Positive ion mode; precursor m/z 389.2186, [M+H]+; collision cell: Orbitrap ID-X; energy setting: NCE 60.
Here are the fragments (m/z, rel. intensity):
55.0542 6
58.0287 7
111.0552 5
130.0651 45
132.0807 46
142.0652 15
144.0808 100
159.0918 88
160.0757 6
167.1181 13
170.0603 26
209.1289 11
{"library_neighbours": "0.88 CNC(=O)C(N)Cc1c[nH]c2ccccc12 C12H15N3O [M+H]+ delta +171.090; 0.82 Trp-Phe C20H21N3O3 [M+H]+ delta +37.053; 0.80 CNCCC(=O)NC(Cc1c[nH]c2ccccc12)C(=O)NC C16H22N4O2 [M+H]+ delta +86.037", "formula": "C20H28N4O4", "smiles": "CNC(=O)C(Cc1c[nH]c2ccccc12)NC(=O)C(CC(=O)NO)CC(C)C", "name": "Ilomastat"}
